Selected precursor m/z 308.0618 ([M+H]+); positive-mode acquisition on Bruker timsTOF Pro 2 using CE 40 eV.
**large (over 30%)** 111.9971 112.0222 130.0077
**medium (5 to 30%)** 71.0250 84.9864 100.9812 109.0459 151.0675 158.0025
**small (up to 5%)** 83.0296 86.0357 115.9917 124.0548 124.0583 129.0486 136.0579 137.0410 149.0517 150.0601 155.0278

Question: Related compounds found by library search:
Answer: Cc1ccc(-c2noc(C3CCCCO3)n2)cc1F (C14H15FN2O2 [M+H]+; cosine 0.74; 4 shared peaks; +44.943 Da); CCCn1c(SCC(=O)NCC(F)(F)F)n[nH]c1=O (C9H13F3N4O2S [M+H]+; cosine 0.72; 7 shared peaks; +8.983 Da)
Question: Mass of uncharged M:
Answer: 307.0539
Question: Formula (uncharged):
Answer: C12H10FN5O2S
Question: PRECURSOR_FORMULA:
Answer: C12H11FN5O2S+
Question: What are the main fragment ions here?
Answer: 151.0675 C8H8FN2+, 109.0459 C7H6F+, 100.9812 C2HN2OS+
Question: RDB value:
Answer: 10
Question: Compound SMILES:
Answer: Cc1cc(-c2noc(CSc3nnc(O)[nH]3)n2)ccc1F
